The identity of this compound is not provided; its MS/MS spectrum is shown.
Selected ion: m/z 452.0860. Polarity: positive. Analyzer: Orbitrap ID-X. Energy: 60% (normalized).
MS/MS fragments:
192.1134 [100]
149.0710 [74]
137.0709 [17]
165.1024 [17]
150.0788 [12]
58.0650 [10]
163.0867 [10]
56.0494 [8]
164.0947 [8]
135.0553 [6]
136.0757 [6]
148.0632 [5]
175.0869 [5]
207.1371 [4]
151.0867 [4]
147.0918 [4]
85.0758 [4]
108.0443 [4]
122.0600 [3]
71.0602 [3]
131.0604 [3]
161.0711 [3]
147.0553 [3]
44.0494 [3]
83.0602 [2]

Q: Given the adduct [M+H]+, what is the neutral mass? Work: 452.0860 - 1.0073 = 451.0787 Da.
170 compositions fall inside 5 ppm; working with C20H22ClN3O3S2 (-0.9 ppm; RDBE 11).
Fragment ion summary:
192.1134 C10H14N3O+, loss of C10H9ClO2S2
165.1024 C9H13N2O+, loss of C11H10ClNO2S2
149.0710 C8H9N2O+, loss of C12H14ClNO2S2
137.0709 C7H9N2O+, loss of C13H14ClNO2S2
58.0650 C3H8N+, loss of C17H15ClN2O3S2
Fragment-to-structure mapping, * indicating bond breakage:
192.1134 *Nc1ccc(O*)c(N2CCNCC2)c1
Identified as c1(Cl)ccc2sc(S(=O)(=O)Nc3ccc(OC)c(N4CCNCC4)c3)c(C)c2c1 (molecular formula C20H22ClN3O3S2).
